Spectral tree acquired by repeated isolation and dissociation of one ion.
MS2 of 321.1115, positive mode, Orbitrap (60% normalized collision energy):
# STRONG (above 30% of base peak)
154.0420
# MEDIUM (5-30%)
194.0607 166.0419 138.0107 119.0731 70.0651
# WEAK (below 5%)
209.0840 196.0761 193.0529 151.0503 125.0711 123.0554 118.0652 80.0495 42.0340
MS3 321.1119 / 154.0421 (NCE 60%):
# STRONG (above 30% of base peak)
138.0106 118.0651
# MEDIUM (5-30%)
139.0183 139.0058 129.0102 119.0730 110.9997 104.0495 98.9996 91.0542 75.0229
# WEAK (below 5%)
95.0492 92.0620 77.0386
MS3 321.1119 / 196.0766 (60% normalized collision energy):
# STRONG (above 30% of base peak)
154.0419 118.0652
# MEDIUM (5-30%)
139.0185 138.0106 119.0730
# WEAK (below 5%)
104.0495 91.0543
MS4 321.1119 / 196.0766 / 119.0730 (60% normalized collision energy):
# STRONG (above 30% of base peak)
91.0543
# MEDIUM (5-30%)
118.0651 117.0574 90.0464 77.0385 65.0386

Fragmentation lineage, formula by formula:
C15H18ClN4O2+, minus C7H9N3O2 gives C8H9ClN+
1. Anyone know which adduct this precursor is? [M+H]+
2. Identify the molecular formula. C15H17ClN4O2
3. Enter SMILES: O=c1cc(CN2CCN(c3ccc(Cl)cc3)CC2)[nH]c(=O)[nH]1
